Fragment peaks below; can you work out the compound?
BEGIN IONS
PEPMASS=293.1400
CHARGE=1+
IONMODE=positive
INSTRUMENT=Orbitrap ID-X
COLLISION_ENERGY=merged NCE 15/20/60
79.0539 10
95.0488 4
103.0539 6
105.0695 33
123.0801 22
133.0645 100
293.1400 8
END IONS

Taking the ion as [M+H]+, the neutral mass is 293.1400 - 1.0073 = 292.1327 Da.
We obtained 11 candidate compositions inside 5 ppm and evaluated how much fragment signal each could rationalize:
C17H16N4O +1.1 ppm, 100%
C14H17FN4O2 -2.8 ppm, 100%
C15H21N2O2P -4.6 ppm, 100%
Candidate C17H16N4O preferred (+1.1 ppm, RDBE 12); candidates such as C14H17FN4O2 achieve the same coverage only with more heteroatom kinds.
Assigned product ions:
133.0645 C9H9O+, loss of C8H8N4
105.0695 C8H9+, loss of C9H8N4O
103.0539 C8H7+, loss of C9H10N4O
79.0539 C6H7+, loss of C11H10N4O
Substructure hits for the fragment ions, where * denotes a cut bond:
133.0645 *C(=O)c1cc(C)cc(C)c1
105.0695 *c1cc(C)cc(C)c1
103.0539 *c1cc(C)cc(C)c1
79.0539 *c1ccccc1*
These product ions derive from Cc1cc(C)cc(C(=O)Nc2ccccc2-c2ncn[nH]2)c1, molecular formula C17H16N4O.
